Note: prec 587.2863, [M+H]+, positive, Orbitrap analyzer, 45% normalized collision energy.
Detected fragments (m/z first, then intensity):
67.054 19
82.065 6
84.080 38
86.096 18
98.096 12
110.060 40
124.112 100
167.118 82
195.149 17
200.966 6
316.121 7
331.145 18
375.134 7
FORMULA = C33H38N4O6
NP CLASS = Alkaloids / Tryptophan alkaloids
GROUPS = lactone; alcohol; tertiary amine; carbamate; benzene ring; pyridine; piperidine
SMILES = CCc1c2c(nc3ccc(OC(=O)N4CCC(N5CCCCC5)CC4)cc13)-c1cc3c(c(=O)n1C2)COC(=O)C3(O)CC
NAME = irinotecan
